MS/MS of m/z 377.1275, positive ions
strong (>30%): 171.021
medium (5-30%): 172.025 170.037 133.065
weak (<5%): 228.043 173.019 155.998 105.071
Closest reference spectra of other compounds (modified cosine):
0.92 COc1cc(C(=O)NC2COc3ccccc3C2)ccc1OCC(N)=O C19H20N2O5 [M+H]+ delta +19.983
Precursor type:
[M+H]+
Determine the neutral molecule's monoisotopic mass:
376.1190
Candidate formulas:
C19H21ClN2O4 (+3.3 ppm), C9H19ClF2N8O4 (+4.4 ppm), C22H17FN2O3 (-5.6 ppm), C12H26FN2O6PS (-8.2 ppm), C17H21ClN6S (-9.2 ppm); 129 CHNOPSFCl formulas within 10 ppm
What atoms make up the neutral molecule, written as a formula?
C19H21ClN2O4
Q: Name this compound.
2-[2-chloro-4-({[(1S,2R)-2-hydroxy-2,3-dihydro-1H-inden-1-yl]amino}methyl)-6-methoxyphenoxy]acetamide
Structure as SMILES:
COc1cc(CNC2c3ccccc3CC2O)cc(Cl)c1OCC(N)=O
Instrument:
Bruker timsTOF Pro 2
Which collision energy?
40 eV
CCS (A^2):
184.3
